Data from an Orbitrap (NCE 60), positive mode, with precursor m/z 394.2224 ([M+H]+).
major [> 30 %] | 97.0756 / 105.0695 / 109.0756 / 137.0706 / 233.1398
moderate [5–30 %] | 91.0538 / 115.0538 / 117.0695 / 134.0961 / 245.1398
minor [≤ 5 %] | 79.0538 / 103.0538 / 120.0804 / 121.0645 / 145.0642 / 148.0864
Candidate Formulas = C19H33F2NO3S (+0.5 ppm), C19H31ClF3N3 (-1.9 ppm), C22H27N5O2 (-3.4 ppm); 23 CHNOPSFCl formulas within 5 ppm
Formula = C22H27N5O2
Fragments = 245.1398 C13H17N4O+, 233.1398 C12H17N4O+, 137.0706 C7H9N2O+, 134.0961 C9H12N+, 109.0756 C6H9N2+, 105.0695 C8H9+, 97.0756 C5H9N2+, 91.0538 C7H7+
Diagnostic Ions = 91.0538 = benzyl/tropylium
Smiles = CCCc1cc(=O)n(CC(=O)NCCc2ccccc2)c(-n2nc(C)cc2C)n1
